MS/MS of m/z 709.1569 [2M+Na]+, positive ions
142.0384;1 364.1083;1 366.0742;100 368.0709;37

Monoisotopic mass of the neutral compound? 343.0836. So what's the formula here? C16H14ClN5O2. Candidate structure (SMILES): O=C(NCCNC(=O)c1nccn2ccnc12)c1ccc(Cl)cc1. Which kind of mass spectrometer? Bruker timsTOF Pro 2. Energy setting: 40 eV. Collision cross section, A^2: 251.8.
